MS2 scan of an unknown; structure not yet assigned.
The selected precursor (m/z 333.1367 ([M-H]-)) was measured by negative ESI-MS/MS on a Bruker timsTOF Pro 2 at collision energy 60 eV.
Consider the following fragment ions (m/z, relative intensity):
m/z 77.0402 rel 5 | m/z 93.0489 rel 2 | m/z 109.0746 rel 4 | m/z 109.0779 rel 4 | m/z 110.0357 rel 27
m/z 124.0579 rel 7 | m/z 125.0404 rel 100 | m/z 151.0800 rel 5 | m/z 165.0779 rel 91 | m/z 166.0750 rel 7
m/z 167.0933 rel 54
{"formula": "C16H19FN4O3", "smiles": "Cc1ccc(F)c(OCC(=O)N2CCC(c3nc(=O)[nH][nH]3)CC2)c1"}
